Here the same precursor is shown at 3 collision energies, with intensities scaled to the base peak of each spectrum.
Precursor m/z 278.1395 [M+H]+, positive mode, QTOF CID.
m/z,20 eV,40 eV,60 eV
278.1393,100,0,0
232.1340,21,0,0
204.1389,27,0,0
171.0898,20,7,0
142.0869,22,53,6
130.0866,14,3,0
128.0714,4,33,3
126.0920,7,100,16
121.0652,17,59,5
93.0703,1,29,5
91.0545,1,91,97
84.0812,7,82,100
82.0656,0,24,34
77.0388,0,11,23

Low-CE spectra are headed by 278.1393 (C15H20NO4+); high-CE spectra are headed by 84.0812 (C5H10N+).
1. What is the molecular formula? C15H19NO4
2. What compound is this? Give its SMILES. Cc1ccc(OCC(=O)N2CCC(C)(C(=O)O)C2)cc1
